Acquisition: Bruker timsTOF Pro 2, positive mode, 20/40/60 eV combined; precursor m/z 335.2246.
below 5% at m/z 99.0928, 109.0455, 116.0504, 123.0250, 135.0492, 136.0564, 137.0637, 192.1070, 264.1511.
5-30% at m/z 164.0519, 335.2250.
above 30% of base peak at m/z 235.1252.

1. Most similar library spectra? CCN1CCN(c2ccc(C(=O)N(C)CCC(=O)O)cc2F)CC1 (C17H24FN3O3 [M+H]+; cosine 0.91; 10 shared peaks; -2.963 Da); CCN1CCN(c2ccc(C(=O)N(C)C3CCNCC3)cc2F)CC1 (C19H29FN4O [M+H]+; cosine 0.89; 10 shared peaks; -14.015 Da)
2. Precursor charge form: [M+H]+
3. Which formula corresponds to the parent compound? C18H27FN4O
4. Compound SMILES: CCN1CCN(c2ccc(C(=O)N3CCC(CN)C3)cc2F)CC1
